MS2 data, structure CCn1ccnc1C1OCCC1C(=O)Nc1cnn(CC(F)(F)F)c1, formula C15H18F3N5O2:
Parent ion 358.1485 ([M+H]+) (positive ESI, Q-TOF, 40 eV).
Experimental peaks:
S [>30%]: 125.0716,137.1079 [C8H13N2+],149.1081,167.1187,193.0980 [C10H13N2O2+]
M [5-30%]: 97.0767 [C5H9N2+],121.0767,123.0560,136.1003,147.0925,163.0875,165.1031,175.0873,216.0751 [C9H9F3N3+],244.0702 [C10H9F3N3O+],272.1125 [C11H13F3N5+]
CCS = 184.1
